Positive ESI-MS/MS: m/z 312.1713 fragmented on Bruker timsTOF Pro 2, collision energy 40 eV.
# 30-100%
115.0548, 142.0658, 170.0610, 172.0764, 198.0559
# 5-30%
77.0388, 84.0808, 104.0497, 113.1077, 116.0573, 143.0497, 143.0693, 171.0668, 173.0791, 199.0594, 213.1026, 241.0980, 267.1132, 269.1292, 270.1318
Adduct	[M+H]+
Formula	C18H21N3O2
Smiles	c1(C(=O)N2CCN(CC)CC2)ccnc(Oc2ccccc2)c1
